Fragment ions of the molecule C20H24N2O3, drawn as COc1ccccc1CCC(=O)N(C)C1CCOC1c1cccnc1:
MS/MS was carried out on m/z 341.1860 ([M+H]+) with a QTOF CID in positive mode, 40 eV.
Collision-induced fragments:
91.055 (9, C7H7+), 93.070 (3, C7H9+), 118.066 (2, C8H8N+), 120.081 (4, C8H10N+), 121.065 (32, C8H9O+), 130.066 (5, C9H8N+), 131.051 (9, C9H7O+), 135.082 (6, C9H11O+), 148.076 (100, C9H10NO+), 149.108 (6, C9H13N2+), 161.108 (9, C10H13N2+), 179.118 (17, C10H15N2O+)
